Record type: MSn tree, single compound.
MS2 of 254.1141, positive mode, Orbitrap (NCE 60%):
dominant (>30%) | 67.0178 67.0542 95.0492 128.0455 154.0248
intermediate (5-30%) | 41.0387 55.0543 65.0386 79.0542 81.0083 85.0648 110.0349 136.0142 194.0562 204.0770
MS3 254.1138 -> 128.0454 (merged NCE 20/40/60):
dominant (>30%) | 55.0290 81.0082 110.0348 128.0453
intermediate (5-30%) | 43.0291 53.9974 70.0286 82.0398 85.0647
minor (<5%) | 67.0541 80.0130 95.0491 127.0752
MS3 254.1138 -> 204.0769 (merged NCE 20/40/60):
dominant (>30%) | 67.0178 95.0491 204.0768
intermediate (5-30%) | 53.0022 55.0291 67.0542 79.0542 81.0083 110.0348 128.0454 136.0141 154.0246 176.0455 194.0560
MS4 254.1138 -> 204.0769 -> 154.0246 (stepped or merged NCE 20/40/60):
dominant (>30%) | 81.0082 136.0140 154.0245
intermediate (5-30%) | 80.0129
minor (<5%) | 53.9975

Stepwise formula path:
C11H16N3O4+ -(C7H10O2)-> C4H6N3O2+
C11H16N3O4+ -(CH6O2)-> C10H10N3O2+
Ionization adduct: [M+H]+
Neutral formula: C11H15N3O4
Write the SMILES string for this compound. C1(CC(=O)Nc2cc(C(=O)O)[nH]n2)(OC)CCC1
